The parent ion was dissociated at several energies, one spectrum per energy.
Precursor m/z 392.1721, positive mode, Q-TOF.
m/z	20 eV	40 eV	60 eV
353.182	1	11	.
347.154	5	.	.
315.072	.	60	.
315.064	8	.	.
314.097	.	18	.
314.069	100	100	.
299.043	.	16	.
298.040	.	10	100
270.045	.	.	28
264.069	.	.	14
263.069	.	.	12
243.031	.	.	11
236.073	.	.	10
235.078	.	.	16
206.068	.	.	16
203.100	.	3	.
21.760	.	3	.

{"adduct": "[M+H]+", "formula": "C21H21N5O3", "smiles": "COc1ccc(-n2nnc(C(=O)N3Cc4ccccc4CC3C(N)=O)c2C)cc1"}
